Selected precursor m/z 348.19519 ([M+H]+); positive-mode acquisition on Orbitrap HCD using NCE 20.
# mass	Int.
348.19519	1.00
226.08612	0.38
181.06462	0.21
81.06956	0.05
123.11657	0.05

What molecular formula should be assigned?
C23H25NO2
Canonical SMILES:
CC(NC(=O)C1c2ccccc2Oc2ccccc21)C1CC2CCC1C2
